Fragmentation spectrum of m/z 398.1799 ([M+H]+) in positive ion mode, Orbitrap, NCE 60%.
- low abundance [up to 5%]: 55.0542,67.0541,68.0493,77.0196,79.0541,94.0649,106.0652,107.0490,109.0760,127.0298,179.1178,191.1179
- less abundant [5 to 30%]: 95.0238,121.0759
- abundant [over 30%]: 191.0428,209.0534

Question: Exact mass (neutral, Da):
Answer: 397.1726
Question: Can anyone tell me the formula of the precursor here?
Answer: C18H23F3N5O2+
Question: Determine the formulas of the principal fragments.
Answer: 191.0428 C7H6F3N2O+; 121.0759 C7H9N2+; 95.0238 C4H3N2O+; 94.0649 C6H8N+; 79.0541 C6H7+
Question: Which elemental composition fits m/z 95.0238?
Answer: C4H3N2O+
Question: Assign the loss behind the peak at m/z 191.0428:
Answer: C11H17N3O
Question: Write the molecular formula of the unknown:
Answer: C18H22F3N5O2
Question: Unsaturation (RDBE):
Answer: 9
Question: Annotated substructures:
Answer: amide, pyrrolidine, pyrazole, trifluoromethyl
Question: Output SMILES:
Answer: CC(C)c1nnc(C23CCC2CCN3C(=O)c2ccn(CCC(F)(F)F)n2)o1
